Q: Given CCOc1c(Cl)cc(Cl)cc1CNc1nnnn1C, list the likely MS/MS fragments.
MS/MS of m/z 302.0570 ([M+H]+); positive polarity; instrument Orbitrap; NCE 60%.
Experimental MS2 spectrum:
103.0540:3 112.0072:2 129.0100:6 139.0055:11 139.0307:6[C8H8Cl+] 140.0385:2[C8H9Cl+] 146.9761:13[C6H5Cl2+] 158.9762:8[C7H5Cl2+] 174.9711:100[C7H5Cl2O+] 175.0074:3[C8H9Cl2+] 203.0025:3[C9H9Cl2O+]
